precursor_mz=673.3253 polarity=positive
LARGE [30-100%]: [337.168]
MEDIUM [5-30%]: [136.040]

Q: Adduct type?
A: [2M+H]+
Q: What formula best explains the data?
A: C19H20N4O2
Q: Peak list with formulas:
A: 337.168 C19H21N4O2+; 136.040 C7H6NO2+
Q: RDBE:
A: 12
Q: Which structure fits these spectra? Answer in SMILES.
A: COc1ncccc1C(=O)N1CCC(c2c[nH]c3ncccc23)CC1
Q: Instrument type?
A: Bruker timsTOF Pro 2
Q: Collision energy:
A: 40 eV
Q: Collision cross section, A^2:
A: 256.3
